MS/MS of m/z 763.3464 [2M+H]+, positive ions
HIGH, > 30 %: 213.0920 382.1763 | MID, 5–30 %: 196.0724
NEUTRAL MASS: 381.1689
FORMULA: C21H23N3O4
PRECURSOR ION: C42H47N6O8+
FRAGMENTS: 382.1763 C21H24N3O4+, 213.0920 C14H13O2+, 196.0724 C8H10N3O3+
GROUPS: amide; imide; urea; benzene ring; piperidine; furan
SMILES: CC(C)c1cccc(-c2ccc(C(=O)N3CCCC4(C3)NC(=O)NC4=O)o2)c1
NAME: 7-{5-[3-(propan-2-yl)phenyl]furan-2-carbonyl}-1,3,7-triazaspiro[4.5]decane-2,4-dione
INSTRUMENT: Bruker timsTOF Pro 2
COLLISION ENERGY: 40 eV
CCS: 264.6
